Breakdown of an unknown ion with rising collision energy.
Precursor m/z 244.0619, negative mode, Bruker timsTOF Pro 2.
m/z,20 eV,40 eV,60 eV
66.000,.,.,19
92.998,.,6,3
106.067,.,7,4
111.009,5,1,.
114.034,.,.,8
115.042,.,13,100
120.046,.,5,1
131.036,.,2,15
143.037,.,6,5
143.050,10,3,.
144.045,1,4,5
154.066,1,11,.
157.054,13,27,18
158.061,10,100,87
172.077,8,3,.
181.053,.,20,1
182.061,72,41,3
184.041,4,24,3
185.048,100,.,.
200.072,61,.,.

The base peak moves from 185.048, C11H7NO2-, at the lowest energy to 115.042, C8H5N-, at the highest.
{"adduct": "[M-H]-", "fragments": "200.072 C12H10NO2-, 185.048 C11H7NO2-, 184.041 C11H6NO2-, 182.061 C12H8NO-, 181.053 C12H7NO-, 158.061 C10H8NO-, 157.054 C10H7NO-, 154.066 C11H8N-", "formula": "C13H11NO4", "smiles": "CN(C(=O)c1ccco1)c1ccccc1C(=O)O"}
